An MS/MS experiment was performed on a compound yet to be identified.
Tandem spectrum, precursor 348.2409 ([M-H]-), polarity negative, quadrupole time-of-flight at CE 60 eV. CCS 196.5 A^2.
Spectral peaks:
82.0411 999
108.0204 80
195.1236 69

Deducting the [M-H]- adduct from the precursor gives 348.2409 + 1.0073 = 349.2482 Da.
formula_candidates=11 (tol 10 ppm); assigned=C18H31N5O2; error=+1.1 ppm; rdbe=6
Fragments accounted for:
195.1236 C9H15N4O-, loss of C9H15NO
108.0204 C4H2N3O-, loss of C14H28N2O
82.0411 C3H4N3-, loss of C15H26N2O2
Substructures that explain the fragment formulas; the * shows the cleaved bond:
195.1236 *NC(CC(C)C)C(=O)Nc1cc[nH]n1
108.0204 *C(=O)Nc1cc[nH]n1
82.0411 *Nc1cc[nH]n1
Match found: C18H31N5O2 / CC(C)CC(NC(=O)C1CCN(CC(C)C)C1)C(=O)Nc1cc[nH]n1
Stereoisomers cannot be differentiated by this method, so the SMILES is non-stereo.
